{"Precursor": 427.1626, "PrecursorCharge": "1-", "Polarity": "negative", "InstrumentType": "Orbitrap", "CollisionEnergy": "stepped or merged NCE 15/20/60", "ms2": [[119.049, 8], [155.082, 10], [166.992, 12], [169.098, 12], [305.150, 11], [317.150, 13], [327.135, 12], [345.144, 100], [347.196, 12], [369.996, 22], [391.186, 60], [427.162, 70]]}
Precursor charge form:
[M+Cl]-
Which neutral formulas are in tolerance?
C17H32ClF3O4 (-2.4 ppm), C10H26F2N8O6 (-2.9 ppm), C20H28N2O6 (-3.9 ppm); 42 CHNOPSFCl formulas within 5 ppm
So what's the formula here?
C20H28N2O6
What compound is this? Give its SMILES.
CCOC(=O)C1OC1C(=O)NC(CC(C)C)C(=O)NCCc1ccc(O)cc1
Which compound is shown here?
JPM-OEt
